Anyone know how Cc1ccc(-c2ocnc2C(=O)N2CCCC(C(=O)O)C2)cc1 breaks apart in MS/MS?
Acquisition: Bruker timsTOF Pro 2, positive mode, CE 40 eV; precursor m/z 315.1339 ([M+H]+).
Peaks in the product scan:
[186.056,86] = C11H8NO2+;
[176.071,5];
[158.061,100] = C10H8NO+;
[131.049,3];
[130.066,100] = C9H8N+;
[119.050,32];
[103.055,22];
[91.055,5] = C7H7+
